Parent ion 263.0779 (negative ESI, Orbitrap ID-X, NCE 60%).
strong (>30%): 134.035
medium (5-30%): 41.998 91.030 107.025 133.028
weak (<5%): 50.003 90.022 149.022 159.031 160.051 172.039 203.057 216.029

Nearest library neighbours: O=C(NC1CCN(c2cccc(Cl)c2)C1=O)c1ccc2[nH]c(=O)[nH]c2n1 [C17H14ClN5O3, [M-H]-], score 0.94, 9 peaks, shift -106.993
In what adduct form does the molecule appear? [M-H]-
Possible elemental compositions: C8H16ClF3N2O2 (-0.2 ppm), C11H12N4O4 (-2.6 ppm), C11H15ClF2N2O (+4.1 ppm); 12 CHNOPSFCl formulas within 5 ppm
Molecular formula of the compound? C11H12N4O4
Assign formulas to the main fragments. 203.057 C9H7N4O2-, 134.035 C6H4N3O-, 133.028 C6H3N3O-, 50.003 C3N-, 41.998 CNO-
Structure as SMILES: COC(=O)C(C)NC(=O)c1ccc2[nH]c(=O)[nH]c2n1
